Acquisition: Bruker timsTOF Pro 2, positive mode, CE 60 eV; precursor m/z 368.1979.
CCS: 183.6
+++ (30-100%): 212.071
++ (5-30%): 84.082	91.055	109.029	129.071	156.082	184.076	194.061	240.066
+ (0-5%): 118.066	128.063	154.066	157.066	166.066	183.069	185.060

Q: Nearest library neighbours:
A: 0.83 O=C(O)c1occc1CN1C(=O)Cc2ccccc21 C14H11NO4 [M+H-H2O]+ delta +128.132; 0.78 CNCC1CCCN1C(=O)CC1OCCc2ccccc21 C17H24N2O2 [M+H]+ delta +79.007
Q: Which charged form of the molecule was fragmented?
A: [M+H]+
Q: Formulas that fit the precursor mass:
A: C21H25N3O3 (+2.8 ppm), C15H27F2N3O5 (-3.4 ppm), C9H25F4N9S (+4.5 ppm), C16H31F2N3S2 (-5.8 ppm), C14H30N3O6P (+9.3 ppm); 46 CHNOPSFCl formulas within 10 ppm
Q: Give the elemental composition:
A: C21H25N3O3
Q: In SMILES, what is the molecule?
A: CCNC1CCCN(C(=O)c2occc2CN2C(=O)Cc3ccccc32)C1
